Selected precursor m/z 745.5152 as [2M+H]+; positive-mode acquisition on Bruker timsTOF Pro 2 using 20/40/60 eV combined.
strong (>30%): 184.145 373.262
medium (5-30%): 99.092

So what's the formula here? C21H32N4O2. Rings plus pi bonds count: 8. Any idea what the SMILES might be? CC(C)(C)c1ccc(CNC(=O)N2CCN(CC(=O)NC3CC3)CC2)cc1.
